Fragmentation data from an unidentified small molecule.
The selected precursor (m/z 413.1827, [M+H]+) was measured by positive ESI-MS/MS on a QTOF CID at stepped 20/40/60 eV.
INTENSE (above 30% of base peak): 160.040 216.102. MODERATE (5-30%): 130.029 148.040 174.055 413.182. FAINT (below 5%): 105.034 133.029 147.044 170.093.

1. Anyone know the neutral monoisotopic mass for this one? 412.1747
2. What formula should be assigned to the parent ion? C21H25N4O5+
3. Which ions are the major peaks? 216.102 C13H14NO2+, 174.055 C10H8NO2+, 160.040 C9H6NO2+, 148.040 C8H6NO2+, 133.029 C8H5O2+, 130.029 C8H4NO+
4. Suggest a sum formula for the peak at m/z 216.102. C13H14NO2+
5. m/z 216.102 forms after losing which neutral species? C8H11N3O3
6. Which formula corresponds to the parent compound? C21H24N4O5
7. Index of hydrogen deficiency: 12
8. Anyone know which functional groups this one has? amide; imide; urea; benzene ring; piperidine
9. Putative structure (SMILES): CC(C)CC(C(=O)N1CCC2(CC1)NC(=O)NC2=O)N1C(=O)c2ccccc2C1=O
